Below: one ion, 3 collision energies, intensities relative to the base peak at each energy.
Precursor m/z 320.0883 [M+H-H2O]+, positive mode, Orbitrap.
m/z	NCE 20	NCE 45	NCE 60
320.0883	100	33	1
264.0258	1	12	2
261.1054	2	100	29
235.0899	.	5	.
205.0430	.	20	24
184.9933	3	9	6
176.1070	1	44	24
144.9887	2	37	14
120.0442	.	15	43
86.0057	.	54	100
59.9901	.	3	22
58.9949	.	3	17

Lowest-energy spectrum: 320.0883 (C15H18N3OS2+) on top. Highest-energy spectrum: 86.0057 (C3H4NS+) on top.
FORMULA: C15H19N3O2S2
SMILES: CCCCOc1cccc(C(=O)NC(=S)NC2=NCCS2)c1
